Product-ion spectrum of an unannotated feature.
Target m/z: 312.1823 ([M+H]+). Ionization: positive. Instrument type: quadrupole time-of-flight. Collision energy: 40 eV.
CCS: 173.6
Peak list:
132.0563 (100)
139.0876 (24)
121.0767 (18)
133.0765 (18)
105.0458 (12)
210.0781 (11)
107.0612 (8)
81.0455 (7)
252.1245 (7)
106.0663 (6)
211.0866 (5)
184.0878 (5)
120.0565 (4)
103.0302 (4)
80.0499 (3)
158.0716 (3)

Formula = C17H21N5O
Smiles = CC(C)n1cc(C2CN(c3ncccc3C#N)CC2CO)cn1
